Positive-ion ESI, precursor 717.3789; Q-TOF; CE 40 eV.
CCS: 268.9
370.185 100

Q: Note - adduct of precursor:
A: [2M+Na]+
Q: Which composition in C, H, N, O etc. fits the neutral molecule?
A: C17H25N5O3
Q: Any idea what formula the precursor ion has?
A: C34H50N10NaO6+
Q: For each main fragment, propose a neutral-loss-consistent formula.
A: 370.185 C17H25N5NaO3+
